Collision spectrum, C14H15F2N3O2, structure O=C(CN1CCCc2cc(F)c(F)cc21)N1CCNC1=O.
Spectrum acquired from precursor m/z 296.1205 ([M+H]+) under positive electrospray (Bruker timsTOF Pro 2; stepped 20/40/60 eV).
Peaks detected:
ProductMz	RA	ion
296.121	243	C14H16F2N3O2+
278.110	229	C14H14F2N3O+
210.073	149	C11H10F2NO+
182.078	1000	C10H10F2N+
169.069	100	C9H9F2N+
168.062	104	C9H8F2N+
167.054	152	C9H7F2N+
166.047	164	C9H6F2N+
154.047	222	C8H6F2N+
153.039	104	C8H5F2N+
127.051	416	C5H7N2O2+
127.036	196	C7H5F2+
